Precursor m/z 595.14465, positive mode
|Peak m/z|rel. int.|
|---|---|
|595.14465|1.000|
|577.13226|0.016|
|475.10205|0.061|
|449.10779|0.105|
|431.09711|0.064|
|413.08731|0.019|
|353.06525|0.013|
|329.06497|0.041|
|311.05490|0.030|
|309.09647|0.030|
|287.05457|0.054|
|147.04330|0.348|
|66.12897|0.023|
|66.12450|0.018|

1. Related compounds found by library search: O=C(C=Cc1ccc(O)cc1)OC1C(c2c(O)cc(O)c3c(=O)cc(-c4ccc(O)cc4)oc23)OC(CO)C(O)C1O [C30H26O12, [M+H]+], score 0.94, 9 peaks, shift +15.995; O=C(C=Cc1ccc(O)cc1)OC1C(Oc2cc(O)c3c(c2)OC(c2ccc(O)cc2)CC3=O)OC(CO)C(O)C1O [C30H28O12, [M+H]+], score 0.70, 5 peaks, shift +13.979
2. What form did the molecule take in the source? [M+H]+
3. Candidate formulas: C30H26O13 (+0.1 ppm), C31H28ClFN2O5S (-3.0 ppm), C19H35Cl2F3N2O9S (-3.1 ppm), C17H29F6N4O8PS (+4.3 ppm); 476 CHNOPSFCl formulas within 5 ppm
4. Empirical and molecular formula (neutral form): C30H26O13
5. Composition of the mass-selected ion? C30H27O13+
6. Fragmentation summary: 449.10779 C21H21O11+; 431.09711 C21H19O10+; 147.04330 C9H7O2+
7. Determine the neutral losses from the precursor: C9H6O2 (a coumaroyl unit) to 449.10779
8. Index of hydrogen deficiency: 18
9. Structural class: Phenylpropanoids and polyketides > Flavonoids
10. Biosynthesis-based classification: Shikimates and Phenylpropanoids / Flavonoids
11. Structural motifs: ester; phenol; alcohol; benzene ring
12. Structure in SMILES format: O=C(C=Cc1ccc(O)cc1)OC1C(c2c(O)cc(O)c3c(=O)cc(-c4ccc(O)c(O)c4)oc23)OC(CO)C(O)C1O
13. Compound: Orientin-2''-O-p-trans-coumarate
14. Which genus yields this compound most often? Trigonella
15. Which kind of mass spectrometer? Orbitrap ID-X
16. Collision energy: 20% (normalized)
